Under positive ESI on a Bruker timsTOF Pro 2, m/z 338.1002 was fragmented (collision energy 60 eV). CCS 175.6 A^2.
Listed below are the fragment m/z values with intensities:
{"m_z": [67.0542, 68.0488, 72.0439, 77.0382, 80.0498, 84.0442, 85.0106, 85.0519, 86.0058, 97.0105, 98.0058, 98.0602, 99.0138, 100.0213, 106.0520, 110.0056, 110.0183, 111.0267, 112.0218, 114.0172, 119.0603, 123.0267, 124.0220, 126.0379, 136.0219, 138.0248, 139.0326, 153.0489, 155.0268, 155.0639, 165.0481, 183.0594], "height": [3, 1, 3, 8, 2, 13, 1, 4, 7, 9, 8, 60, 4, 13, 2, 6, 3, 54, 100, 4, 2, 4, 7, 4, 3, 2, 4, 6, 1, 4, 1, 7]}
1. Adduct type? [M+H]+
2. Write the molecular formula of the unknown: C15H19N3O2S2
3. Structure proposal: s1cccc1CCNC(=O)CN1CCOC(c2nccs2)C1
